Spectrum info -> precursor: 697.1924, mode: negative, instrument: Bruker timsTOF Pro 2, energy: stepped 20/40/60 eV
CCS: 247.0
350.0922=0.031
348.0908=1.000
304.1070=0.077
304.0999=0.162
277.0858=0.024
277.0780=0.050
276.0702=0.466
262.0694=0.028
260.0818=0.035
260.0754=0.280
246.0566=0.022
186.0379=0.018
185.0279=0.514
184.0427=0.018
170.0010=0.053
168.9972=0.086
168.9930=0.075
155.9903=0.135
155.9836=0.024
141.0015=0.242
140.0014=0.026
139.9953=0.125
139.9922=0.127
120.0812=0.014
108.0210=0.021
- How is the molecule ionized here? [2M-H]-
- Elemental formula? C17H19NO5S
- Molecular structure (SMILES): CCOc1ccc(S(=O)(=O)N(C)c2ccc(C)cc2)cc1C(=O)O
